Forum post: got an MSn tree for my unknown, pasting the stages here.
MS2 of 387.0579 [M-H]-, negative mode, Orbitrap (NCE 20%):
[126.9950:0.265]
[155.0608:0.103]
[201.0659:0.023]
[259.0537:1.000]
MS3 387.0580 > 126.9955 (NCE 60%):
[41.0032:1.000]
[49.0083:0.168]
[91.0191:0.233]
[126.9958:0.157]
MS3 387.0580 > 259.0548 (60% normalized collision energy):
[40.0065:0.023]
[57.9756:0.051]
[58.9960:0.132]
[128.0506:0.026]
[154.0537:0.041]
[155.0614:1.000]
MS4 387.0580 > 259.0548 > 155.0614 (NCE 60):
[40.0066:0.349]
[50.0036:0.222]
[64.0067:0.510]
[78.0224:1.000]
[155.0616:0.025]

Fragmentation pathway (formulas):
C19H16ClN2O3S- -(C13H12N2O2S)-> C6H4ClO-
C19H16ClN2O3S- -(C6H5ClO)-> C13H11N2O2S- -(C3H4O2S)-> C10H7N2-
Give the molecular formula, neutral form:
C19H17ClN2O3S
Write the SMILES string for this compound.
O=c1[nH]c(SCCOc2ccc(Cl)cc2)nc(O)c1Cc1ccccc1
